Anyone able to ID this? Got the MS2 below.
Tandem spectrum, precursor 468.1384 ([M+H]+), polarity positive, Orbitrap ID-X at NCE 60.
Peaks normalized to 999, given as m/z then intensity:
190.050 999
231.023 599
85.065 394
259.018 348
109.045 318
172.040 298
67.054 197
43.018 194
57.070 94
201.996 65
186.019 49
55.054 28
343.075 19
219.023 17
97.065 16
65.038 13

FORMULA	C24H22FN3O4S
SMILES	O=C(CSc1nc2c(oc3ccccc32)c(=O)n1CC1CCCO1)NCc1ccc(F)cc1
